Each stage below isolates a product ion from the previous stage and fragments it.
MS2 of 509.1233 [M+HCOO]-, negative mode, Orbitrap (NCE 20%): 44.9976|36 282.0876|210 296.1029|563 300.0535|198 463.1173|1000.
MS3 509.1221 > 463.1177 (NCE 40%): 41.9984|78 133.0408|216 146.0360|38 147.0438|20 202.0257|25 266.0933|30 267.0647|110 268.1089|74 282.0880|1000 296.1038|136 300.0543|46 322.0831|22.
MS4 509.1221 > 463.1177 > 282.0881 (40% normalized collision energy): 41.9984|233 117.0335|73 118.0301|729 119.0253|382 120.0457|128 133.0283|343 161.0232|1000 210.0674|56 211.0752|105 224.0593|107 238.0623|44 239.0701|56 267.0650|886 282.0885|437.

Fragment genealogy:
C25H22ClN4O6- -(CH2O2)-> C24H20ClN4O4- -(C9H8ClNO)-> C15H12N3O3-
Formula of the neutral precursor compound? C24H21ClN4O4. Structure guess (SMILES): COc1ccc(Cn2c(=O)c3ncccc3n(CC(=O)NCc3ccccc3Cl)c2=O)cc1.
